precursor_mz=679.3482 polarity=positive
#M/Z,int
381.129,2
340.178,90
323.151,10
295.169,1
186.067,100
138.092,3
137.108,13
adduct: [2M+H]+
formula: C18H21N5O2
smiles: Cc1cc(-n2cncn2)ccc1C(=O)NC1CCC(=O)NC1C1CC1
instrument: Bruker timsTOF Pro 2
collision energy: 40 eV
ccs: 256.9
